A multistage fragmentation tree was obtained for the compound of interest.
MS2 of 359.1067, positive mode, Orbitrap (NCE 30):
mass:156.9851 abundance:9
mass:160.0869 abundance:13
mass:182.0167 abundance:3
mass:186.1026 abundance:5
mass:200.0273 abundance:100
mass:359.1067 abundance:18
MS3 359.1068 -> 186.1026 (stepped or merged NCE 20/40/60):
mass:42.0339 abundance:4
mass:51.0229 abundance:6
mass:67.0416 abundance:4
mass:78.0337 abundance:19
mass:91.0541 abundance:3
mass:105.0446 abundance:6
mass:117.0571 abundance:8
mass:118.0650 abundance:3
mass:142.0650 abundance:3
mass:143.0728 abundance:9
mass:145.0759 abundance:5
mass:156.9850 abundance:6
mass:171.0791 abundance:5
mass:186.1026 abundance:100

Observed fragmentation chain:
C18H17ClFN4O+ -(C7H5ClFNO)-> C11H12N3+
State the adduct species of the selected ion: [M+H]+
Formula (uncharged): C18H16ClFN4O
What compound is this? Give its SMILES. Cc1cc(-c2cccnc2)nn1CCNC(=O)c1c(F)cccc1Cl
